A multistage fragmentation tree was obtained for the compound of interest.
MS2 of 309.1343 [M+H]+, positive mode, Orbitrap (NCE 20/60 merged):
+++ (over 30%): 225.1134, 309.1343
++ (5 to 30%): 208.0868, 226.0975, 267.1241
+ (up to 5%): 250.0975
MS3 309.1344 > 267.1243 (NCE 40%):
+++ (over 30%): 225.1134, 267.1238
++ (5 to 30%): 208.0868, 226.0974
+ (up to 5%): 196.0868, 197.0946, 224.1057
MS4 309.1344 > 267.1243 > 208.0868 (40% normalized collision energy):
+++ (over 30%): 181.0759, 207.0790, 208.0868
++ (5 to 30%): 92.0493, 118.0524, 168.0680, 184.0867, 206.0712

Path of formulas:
C17H17N4O2+ -(C2H2O)-> C15H15N4O+ -(C2H5NO)-> C13H10N3+
Q: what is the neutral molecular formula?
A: C17H16N4O2
Q: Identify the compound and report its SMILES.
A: CC(=O)Nc1cc(NC(C)=O)cc(-c2nc3ccccc3[nH]2)c1
